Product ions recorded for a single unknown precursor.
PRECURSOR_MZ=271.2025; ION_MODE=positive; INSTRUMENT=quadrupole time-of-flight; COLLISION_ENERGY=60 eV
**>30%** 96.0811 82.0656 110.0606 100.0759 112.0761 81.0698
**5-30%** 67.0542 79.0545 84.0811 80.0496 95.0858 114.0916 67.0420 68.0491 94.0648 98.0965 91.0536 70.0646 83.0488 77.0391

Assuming [M+H]+, subtracting the adduct gives 271.2025 - 1.0073 = 270.1952 Da for the neutral.
Formula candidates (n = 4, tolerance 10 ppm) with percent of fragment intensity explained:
C14H26N2O3 +3.3 ppm, 96%
C12H23FN6 -5.9 ppm, 91%
C14H26F4 -6.8 ppm, 0%
C7H23FN8O2 +9.0 ppm, 0%
Since C14H26N2O3 explains more fragment intensity than any rival, it was chosen (+3.3 ppm, RDBE 3).
Subformula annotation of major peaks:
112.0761 C6H10NO+, loss of C8H17NO2
110.0606 C6H8NO+, loss of C8H19NO2
100.0759 C5H10NO+, loss of C9H17NO2
96.0811 C6H10N+, loss of C8H17NO3
82.0656 C5H8N+, loss of C9H19NO3
Bond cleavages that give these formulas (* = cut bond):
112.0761 *CN1CCCC(*)(O)C1
110.0606 *CN1CCCC(*)(O)C1
100.0759 *N1CCCC(*)(O)C1
All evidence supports C14H26N2O3 with the connectivity NC(=O)C1(O)CCCN(CCCC2CCOCC2)C1.
